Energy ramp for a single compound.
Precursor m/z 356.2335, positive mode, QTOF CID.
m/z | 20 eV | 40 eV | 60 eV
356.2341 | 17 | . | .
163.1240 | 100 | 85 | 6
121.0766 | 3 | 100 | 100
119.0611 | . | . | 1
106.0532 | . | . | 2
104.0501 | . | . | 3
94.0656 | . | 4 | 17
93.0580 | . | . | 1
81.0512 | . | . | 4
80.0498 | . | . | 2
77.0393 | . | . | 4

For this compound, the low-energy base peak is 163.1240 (C10H15N2+) and the high-energy base peak is 121.0766 (C7H9N2+).
ADDUCT: [M+H]+
FRAGMENTS: 163.1240 C10H15N2+, 121.0766 C7H9N2+, 94.0656 C6H8N+
FORMULA: C21H29N3O2
SMILES: CC(C)Oc1cccc(CC(=O)NC2CCCc3cn(C(C)C)nc32)c1
